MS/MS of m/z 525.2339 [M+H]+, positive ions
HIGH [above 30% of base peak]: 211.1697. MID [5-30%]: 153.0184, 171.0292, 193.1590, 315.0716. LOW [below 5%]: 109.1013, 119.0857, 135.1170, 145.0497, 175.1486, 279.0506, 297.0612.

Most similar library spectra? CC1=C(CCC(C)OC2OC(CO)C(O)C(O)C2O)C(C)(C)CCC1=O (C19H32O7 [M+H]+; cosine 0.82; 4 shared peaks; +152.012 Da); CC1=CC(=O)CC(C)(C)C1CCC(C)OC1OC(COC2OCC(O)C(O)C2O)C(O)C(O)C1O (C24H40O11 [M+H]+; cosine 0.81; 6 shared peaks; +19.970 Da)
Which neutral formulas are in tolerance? C21H39ClFN6O2PS (+0.2 ppm), C26H36O11 (+1.6 ppm), C18H37ClF3N6O4P (+2.2 ppm), C19H39ClF2N4O6S (+3.7 ppm), C15H36N6O14 (-4.4 ppm); 186 CHNOPSFCl formulas within 5 ppm
Neutral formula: C26H36O11
Which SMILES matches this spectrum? CC1=CC(=O)CC(C)(C)C1CCC(C)OC1OC(COC(=O)c2cc(O)c(O)c(O)c2)C(O)C(O)C1O
Instrument: Orbitrap ID-X
Energy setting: 15% (normalized)
